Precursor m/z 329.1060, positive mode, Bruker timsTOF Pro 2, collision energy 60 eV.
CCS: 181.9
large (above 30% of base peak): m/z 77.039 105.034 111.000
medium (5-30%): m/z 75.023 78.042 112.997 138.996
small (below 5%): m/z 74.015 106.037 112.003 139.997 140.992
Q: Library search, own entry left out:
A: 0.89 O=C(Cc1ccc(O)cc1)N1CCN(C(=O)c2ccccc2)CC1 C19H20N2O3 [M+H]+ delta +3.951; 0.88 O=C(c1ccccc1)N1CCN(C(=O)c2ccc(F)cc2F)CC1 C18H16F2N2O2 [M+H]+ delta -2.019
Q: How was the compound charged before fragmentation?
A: [M+H]+
Q: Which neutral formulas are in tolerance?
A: C14H18FN2O4P (-0.3 ppm), C16H16N4O2S (-2.1 ppm), C18H17ClN2O2 (+2.6 ppm); 71 CHNOPSFCl formulas within 10 ppm
Q: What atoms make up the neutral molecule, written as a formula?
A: C18H17ClN2O2
Q: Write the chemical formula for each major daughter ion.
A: 138.996 C7H4ClO+; 111.000 C6H4Cl+; 105.034 C7H5O+; 77.039 C6H5+; 75.023 C6H3+
Q: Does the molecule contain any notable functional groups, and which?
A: amide, benzene ring, piperazine, aryl chloride
Q: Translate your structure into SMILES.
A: O=C(c1ccccc1)N1CCN(C(=O)c2cccc(Cl)c2)CC1
